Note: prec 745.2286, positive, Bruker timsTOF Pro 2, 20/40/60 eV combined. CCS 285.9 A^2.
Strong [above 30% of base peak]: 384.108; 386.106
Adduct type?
[2M+Na]+
Determine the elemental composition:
C18H20ClN3O3
Which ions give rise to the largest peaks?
384.108 C18H20ClN3NaO3+
